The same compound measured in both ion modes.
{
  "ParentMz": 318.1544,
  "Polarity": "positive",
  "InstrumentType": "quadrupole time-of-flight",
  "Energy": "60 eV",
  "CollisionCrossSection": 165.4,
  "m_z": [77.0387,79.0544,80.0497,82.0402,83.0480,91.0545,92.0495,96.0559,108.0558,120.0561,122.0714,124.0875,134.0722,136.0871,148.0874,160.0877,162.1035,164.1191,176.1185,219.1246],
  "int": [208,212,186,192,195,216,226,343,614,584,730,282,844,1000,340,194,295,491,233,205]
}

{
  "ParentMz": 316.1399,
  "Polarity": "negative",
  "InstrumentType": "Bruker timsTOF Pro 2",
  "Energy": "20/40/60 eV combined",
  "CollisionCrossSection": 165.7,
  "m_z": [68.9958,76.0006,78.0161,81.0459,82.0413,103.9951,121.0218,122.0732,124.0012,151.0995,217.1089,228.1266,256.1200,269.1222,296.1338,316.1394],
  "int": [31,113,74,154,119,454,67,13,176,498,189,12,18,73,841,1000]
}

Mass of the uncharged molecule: 317.1471 from 318.1544 as [M+H]+; 317.1472 from 316.1399 as [M-H]-.
- Assigned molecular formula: C13H18F3N5O
- Major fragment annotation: from the [M+H]+ precursor, 136.0871 C7H10N3+; 122.0714 C6H8N3+; 120.0561 C6H6N3+; 108.0558 C5H6N3+; 96.0559 C4H6N3+
- Report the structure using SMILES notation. O=C(NCC(F)(F)F)N1CCCC(c2nncn2C2CC2)C1
